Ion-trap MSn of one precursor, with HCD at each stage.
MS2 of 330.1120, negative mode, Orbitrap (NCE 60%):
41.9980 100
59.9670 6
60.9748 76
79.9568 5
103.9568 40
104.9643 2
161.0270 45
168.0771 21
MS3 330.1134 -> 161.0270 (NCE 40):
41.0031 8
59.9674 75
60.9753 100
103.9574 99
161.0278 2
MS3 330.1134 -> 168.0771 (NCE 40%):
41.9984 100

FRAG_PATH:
C13H20N3O5S- -(C7H11N3O2)-> C6H9O3S-
C13H20N3O5S- -(C6H10O3S)-> C7H10N3O2-
ADDUCT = [M-H]-
FORMULA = C13H21N3O5S
SMILES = CC(C)(C)S(=O)(=O)CC(=O)N1CCCC(c2n[nH]c(=O)o2)C1
